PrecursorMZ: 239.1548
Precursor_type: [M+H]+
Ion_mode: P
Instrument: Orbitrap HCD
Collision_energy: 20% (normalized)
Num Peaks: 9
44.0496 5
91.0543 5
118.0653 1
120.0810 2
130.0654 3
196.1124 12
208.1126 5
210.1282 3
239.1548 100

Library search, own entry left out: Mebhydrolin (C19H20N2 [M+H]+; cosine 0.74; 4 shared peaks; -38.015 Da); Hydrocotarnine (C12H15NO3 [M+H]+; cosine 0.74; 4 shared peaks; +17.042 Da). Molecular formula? C16H18N2. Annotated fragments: 208.1126 C15H14N+, 196.1124 C14H14N+, 91.0543 C7H7+, 44.0496 C2H6N+. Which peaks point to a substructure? 91.0543 = benzyl/tropylium. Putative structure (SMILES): c1ccc(C2CN(C)Cc3c(N)cccc32)cc1. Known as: Nomifensine.
